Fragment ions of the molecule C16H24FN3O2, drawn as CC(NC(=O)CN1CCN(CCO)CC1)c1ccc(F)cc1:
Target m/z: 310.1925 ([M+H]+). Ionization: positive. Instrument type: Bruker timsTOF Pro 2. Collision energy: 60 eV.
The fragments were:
[
70.065 (13)
77.039 (37)
82.065 (3)
83.060 (3)
95.029 (2)
97.044 (4)
97.076 (10)
98.084 (22)
100.076 (25)
101.038 (3)
102.046 (4)
103.054 (100)
112.100 (3)
121.045 (3)
123.061 (36)
128.095 (2)
143.119 (4)
]
Ion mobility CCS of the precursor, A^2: 172.6
